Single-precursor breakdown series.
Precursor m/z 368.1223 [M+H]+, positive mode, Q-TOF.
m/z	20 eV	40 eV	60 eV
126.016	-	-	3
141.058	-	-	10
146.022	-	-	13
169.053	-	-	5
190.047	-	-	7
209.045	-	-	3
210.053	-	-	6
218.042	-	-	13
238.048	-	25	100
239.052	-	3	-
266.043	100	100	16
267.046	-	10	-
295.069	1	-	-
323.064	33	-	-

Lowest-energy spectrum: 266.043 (C13H7F3NO2+) on top. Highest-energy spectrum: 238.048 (C12H7F3NO+) on top.
{"fragments": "323.064 C15H10F3N2O3+; 266.043 C13H7F3NO2+; 238.048 C12H7F3NO+; 146.022 C6H3F3N+", "formula": "C17H16F3N3O3", "smiles": "CN(C)C(=O)CNC(=O)c1ccc(Oc2ccc(C(F)(F)F)cn2)cc1"}
